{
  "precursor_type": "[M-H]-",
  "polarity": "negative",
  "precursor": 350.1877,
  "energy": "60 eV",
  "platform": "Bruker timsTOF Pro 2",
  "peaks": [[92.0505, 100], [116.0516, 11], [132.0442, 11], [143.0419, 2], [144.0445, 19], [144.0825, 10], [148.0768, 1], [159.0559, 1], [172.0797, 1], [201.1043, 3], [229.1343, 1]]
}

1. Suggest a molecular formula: C21H25N3O2
2. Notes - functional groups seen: amide, aniline nitrogen, benzene ring
3. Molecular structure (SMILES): CC(C)NC(=O)c1cccc2c1CCCN2CC(=O)Nc1ccccc1
